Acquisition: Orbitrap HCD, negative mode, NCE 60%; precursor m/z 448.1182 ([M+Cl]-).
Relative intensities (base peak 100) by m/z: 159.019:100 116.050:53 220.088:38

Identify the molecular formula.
C23H19N5O3
What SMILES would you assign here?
COC(=O)Nc1ccc(NC(=O)c2cn(-c3ccccc3)nc2-c2cccnc2)cc1
